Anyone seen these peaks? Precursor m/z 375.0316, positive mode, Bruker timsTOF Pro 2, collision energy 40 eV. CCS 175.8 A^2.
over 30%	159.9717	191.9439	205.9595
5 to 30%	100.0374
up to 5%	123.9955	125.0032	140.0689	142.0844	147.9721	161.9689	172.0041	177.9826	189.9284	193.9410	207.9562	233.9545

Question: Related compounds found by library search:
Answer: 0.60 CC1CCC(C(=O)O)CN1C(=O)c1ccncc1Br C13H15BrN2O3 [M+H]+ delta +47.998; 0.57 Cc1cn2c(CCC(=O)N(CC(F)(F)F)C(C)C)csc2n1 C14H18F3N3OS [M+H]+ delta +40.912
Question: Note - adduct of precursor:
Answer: [M+H]+
Question: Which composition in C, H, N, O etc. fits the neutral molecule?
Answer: C13H15Cl2F3N2OS
Question: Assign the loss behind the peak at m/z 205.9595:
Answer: C6H10F3NO
Question: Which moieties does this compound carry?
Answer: amide, thioether, pyridine, trifluoromethyl, aryl chloride
Question: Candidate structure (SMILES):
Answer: c1nc(CSCC(=O)N(CC(F)(F)F)C(C)C)c(Cl)cc1Cl
